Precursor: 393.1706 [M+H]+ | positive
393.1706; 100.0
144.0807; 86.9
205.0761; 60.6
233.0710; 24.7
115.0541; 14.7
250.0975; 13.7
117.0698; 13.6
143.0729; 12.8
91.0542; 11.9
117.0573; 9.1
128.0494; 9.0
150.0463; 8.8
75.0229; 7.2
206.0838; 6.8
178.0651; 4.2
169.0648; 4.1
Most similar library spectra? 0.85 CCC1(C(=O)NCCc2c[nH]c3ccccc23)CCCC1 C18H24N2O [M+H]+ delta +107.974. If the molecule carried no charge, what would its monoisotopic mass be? 392.1637. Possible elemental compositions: C15H18F2N10O (0.0 ppm), C25H20N4O (-1.0 ppm), C15H26FN4O5P (+2.1 ppm), C14H25FN6O4S (-2.2 ppm); 57 CHNOPSFCl formulas within 5 ppm. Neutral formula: C25H20N4O. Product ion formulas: 233.0710 C15H9N2O+; 205.0761 C14H9N2+; 144.0807 C10H10N+. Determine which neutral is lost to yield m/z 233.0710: C10H12N2. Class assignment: Quinoline carboxamides. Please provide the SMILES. O=C(NCCc1c[nH]c2ccccc12)c1cc(-c2cccnc2)nc2ccccc12. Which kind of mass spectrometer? Orbitrap ID-X, MSn scans merged into one pseudo-MS2. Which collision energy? merged NCE 20/40/45/60.
